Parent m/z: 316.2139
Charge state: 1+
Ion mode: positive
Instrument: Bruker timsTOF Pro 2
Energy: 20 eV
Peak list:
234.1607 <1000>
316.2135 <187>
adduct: [M+H]+
formula: C17H25N5O
precursor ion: C17H26N5O+
fragments: 234.1607 C13H20N3O+
smiles: Cc1cc(C2CCCN(C(=O)CCCn3ccnc3C)C2)n[nH]1
